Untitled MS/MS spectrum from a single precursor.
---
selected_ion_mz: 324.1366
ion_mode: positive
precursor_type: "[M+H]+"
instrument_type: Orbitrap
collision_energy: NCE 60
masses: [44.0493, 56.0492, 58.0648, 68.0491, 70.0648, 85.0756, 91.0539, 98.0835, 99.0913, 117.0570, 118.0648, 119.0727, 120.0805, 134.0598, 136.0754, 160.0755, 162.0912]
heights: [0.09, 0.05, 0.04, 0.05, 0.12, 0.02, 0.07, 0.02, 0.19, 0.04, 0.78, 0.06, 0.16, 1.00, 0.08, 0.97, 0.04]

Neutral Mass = 323.1304
Fragments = 160.0755 C10H10NO+, 134.0598 C8H8NO+, 120.0805 C8H10N+, 118.0648 C8H8N+, 99.0913 C5H11N2+, 91.0539 C7H7+, 70.0648 C4H8N+, 44.0493 C2H6N+
Formula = C15H21N3O3S
Rdbe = 7
Groups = amide, secondary amine, sulfonamide, benzene ring
Smiles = CC(=O)N1CCc2cc(S(=O)(=O)N3CCCNCC3)ccc21
